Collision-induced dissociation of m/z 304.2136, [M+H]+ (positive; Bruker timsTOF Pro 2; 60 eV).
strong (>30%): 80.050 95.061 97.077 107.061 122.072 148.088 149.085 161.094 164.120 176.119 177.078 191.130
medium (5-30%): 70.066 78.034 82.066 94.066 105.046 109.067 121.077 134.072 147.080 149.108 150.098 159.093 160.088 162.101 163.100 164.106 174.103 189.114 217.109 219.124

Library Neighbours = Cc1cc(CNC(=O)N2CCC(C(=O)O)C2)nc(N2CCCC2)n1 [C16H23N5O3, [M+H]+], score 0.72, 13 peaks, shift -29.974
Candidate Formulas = C16H25N5O (+1.4 ppm), C15H29NO5 (+5.8 ppm), C13H29N5OS (-9.8 ppm); 8 CHNOPSFCl formulas within 10 ppm
Formula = C16H25N5O
Fragments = 191.130 C10H15N4+; 176.119 C10H14N3+; 149.085 C7H9N4+; 95.061 C5H7N2+; 80.050 C5H6N+
Rdbe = 7
Smiles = n1c(C)cc(CNC(=O)NC2CC2(C)C)nc1N1CCCC1
